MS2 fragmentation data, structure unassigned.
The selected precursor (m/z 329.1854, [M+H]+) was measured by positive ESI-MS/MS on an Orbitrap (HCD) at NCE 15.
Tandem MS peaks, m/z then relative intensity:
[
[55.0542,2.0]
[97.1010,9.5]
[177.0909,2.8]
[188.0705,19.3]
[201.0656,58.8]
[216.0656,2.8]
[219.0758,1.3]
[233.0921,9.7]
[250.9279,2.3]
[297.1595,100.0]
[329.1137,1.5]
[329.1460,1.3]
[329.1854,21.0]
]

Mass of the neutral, [M+H]+ basis: 329.1854 - 1.0073 = 328.1781 Da
5 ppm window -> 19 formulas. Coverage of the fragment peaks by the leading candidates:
C16H28ClF3O +0.1 ppm, 82%
C9H22F2N8O3 -0.5 ppm, 99%
C19H24N2O3 -1.7 ppm, 99%
C10H26FN6O3P -2.1 ppm, 98%
Fragment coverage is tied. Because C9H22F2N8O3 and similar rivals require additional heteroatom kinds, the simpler C19H24N2O3 is chosen (-1.7 ppm; RDBE 9).
MS2 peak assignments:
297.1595 C18H21N2O2+, loss of methanol (CH4O)
233.0921 C12H13N2O3+, loss of C7H12
201.0656 C11H9N2O2+, loss of C8H16O
188.0705 C11H10NO2+, loss of C8H15NO
97.1010 C7H13+, loss of C12H12N2O3
Bond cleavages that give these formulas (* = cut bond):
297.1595 *C(=O)c1cn(CC(=O)NC2CCCCCC2)c2ccccc12
233.0921 *NC(=O)Cn1cc(C(=O)OC)c2ccccc21
201.0656 *NC(=O)Cn1cc(C(*)=O)c2ccccc21
188.0705 *Cn1cc(C(=O)OC)c2ccccc21
The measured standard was 1-Cycloheptylcarbamoylmethyl-1H-indole-3-carboxylic acid methyl ester (C19H24N2O3), SMILES COC(=O)c1cn(CC(=O)NC2CCCCCC2)c2ccccc12.
